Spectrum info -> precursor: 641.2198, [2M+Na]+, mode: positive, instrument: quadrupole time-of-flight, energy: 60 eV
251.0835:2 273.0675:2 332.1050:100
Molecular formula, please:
C14H19N3O3S
